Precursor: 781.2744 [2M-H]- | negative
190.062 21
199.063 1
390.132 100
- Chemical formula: C19H17N7O3
- Interpreted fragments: 390.132 C19H16N7O3-; 190.062 C9H8N3O2-
- What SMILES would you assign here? Cn1cnc(-c2cccc(NC(=O)c3cnc4c(c3)c(=O)n(C)c(=O)n4C)c2)n1
- MS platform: Bruker timsTOF Pro 2
- CE: stepped 20/40/60 eV
- Collision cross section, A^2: 271.5
